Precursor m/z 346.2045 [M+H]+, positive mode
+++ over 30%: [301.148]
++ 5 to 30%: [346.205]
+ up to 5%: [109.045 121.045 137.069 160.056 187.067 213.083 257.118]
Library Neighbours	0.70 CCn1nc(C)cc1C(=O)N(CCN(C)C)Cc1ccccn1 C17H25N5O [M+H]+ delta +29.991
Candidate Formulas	C18H24FN5O (+2.1 ppm), C12H26F3N5O3 (-4.5 ppm), C19H33Cl2N (-5.2 ppm), C13H30F2N3O3P (-6.0 ppm), C12H29ClFN5O3 (+8.5 ppm); 27 CHNOPSFCl formulas within 10 ppm
Formula	C18H24FN5O
Fragments	301.148 C16H18FN4O+
Neutral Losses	C2H7N (dimethylamine or ethylamine) to 301.148
Rdbe	9
Smiles	CN(C)C(CNc1cc(N2CCOCC2)ncn1)c1ccc(F)cc1
Instrument	Bruker timsTOF Pro 2
Collision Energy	20/40/60 eV combined
Ccs	185.4
